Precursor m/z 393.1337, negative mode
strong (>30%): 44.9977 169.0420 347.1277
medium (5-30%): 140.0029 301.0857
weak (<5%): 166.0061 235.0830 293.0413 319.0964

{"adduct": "[M+HCOO]-", "neutral_mass": "348.1353", "candidate_formulas": "C17H21ClN4O2 (+0.6 ppm), C14H21F5O4 (-1.4 ppm), C13H14F2N10 (-4.6 ppm); 41 CHNOPSFCl formulas within 5 ppm", "formula": "C17H21ClN4O2", "fragments": "347.1277 C17H20ClN4O2-; 319.0964 C15H16ClN4O2-; 301.0857 C15H14ClN4O-; 169.0420 C9H10ClO-", "neutral_losses": "CH2O2 (formic acid from the adduct) to 347.1277", "rdbe": "9", "smiles": "CCOc1c(Cl)cccc1CC(=O)NC1CCc2nnn(C)c2C1", "instrument": "Orbitrap ID-X", "collision_energy": "NCE 20%"}
